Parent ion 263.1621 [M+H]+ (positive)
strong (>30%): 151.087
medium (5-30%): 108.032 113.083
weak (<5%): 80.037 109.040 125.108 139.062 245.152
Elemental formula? C12H18N6O
Proposed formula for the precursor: C12H19N6O+
Which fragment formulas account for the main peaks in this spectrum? 245.152 C12H17N6+; 151.087 C8H11N2O+; 139.062 C5H7N4O+; 113.083 C4H9N4+
Identify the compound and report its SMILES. Cc1nc(NC(=O)c2cc(CC(C)C)n[nH]2)n(C)n1
Instrument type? Bruker timsTOF Pro 2
Which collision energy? 40 eV
CCS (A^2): 164.1
